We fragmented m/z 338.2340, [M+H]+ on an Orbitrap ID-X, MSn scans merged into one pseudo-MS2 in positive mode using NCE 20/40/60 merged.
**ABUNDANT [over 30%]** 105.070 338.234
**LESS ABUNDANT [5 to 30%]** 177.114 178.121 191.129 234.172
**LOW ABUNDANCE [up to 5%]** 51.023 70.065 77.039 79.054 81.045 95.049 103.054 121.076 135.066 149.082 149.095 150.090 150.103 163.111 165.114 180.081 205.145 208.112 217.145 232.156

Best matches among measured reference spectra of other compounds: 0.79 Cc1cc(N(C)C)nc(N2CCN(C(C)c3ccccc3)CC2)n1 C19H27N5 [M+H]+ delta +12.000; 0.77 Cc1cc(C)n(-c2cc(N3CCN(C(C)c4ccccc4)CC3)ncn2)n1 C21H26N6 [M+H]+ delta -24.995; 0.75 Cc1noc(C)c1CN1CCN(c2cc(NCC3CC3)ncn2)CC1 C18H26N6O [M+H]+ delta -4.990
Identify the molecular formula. C20H27N5
Structure, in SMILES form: CC(c1ccccc1)N1CCN(c2cc(N3CCCC3)ncn2)CC1
Chemical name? 4-[4-(1-phenylethyl)piperazin-1-yl]-6-(pyrrolidin-1-yl)pyrimidine
